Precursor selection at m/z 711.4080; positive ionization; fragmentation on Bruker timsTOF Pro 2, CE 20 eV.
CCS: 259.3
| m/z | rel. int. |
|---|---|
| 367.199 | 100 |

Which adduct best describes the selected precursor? [2M+Na]+. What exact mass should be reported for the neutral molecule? 344.2100. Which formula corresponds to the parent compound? C20H28N2O3. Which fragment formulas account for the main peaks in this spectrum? 367.199 C20H28N2NaO3+.
